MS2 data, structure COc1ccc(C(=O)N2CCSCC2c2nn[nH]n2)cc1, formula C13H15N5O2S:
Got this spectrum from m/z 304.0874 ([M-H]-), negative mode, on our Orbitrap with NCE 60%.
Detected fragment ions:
mz,intensity
42.009,47
67.030,3
69.988,9
70.996,100
85.011,6
106.042,3
150.055,4
160.040,2
